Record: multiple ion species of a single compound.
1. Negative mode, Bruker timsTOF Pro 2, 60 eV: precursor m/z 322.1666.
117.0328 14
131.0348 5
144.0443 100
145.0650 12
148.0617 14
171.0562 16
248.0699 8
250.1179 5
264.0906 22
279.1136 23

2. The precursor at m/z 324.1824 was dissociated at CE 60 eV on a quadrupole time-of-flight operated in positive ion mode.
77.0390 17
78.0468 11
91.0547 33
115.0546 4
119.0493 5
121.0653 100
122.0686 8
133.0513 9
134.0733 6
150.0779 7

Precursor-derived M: 323.1739 from 322.1666 as [M-H]-; 323.1751 from 324.1824 as [M+H]+.
1. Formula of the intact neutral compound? C18H21N5O
2. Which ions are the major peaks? from the [M+H]+ precursor, 133.0513 C6H5N4+; 121.0653 C8H9O+; 91.0547 C7H7+; 78.0468 C6H6+; 77.0390 C6H5+
3. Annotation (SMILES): COc1ccc(C2(CNc3ncnc4c3cnn4C)CCC2)cc1
